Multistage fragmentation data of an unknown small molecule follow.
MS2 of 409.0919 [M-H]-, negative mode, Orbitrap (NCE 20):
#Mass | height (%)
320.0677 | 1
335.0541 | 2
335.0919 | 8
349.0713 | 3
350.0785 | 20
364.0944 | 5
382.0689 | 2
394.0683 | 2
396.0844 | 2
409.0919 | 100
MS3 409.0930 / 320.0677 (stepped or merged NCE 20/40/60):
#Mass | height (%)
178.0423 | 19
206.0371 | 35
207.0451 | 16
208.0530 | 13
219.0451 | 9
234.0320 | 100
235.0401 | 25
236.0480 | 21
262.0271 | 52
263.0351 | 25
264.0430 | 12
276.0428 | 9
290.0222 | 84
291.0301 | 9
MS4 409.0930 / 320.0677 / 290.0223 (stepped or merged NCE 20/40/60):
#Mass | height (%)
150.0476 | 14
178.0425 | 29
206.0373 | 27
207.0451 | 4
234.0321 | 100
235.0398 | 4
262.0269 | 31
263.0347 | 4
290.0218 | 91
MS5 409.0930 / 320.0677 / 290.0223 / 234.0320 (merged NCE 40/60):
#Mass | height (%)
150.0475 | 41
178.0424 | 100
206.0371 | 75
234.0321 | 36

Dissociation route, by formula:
C22H17O8-, minus C3H5O3 gives C19H12O5-, minus C2H6 gives C17H6O5-, minus C2O2 gives C15H6O3-
Question: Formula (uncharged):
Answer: C22H18O8
Question: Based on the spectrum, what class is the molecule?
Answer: Lignans, neolignans and related compounds / Arylnaphthalene lignans
Question: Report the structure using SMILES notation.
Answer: c1(OC)cc(-c2c3c(c(O)c4cc5c(cc24)OCO5)COC3=O)cc(OC)c1OC
Question: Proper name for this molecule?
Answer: Dehydropodophyllotoxin
Question: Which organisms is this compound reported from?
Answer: Hernandia ovigera, Hernandia guianensis and 5 more
